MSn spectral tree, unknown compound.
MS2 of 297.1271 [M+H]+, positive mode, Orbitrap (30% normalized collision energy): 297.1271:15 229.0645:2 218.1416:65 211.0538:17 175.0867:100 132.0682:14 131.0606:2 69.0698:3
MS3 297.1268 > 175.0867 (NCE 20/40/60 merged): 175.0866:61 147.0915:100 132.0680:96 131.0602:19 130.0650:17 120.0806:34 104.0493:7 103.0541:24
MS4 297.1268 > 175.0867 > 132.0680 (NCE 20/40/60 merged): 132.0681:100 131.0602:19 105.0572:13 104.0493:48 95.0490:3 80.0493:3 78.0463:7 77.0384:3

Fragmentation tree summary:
C14H21N2O3S+ -(C4H10O2S)-> C10H11N2O+ -(C2H3O)-> C8H8N2+
FORMULA: C14H20N2O3S
SMILES: Cc1cccc(C2=NC(C(C)C)CO2)c1NS(C)(=O)=O
